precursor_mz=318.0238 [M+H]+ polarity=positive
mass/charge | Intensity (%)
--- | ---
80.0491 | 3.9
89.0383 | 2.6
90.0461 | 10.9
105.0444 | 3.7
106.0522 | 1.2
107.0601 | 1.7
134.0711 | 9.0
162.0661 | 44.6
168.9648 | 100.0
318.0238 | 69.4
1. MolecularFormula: C14H12BrN3O
2. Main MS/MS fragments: 168.9648 C7H6Br+, 162.0661 C8H8N3O+, 90.0461 C7H6+
3. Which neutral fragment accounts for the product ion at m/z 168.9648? C7H7N3O
4. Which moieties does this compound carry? benzene ring, furan, pyrazole, aryl bromide
5. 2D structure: Brc1ccc(CNc2cc(-c3ccco3)[nH]n2)cc1
6. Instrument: Orbitrap ID-X
7. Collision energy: merged NCE 20/30/60
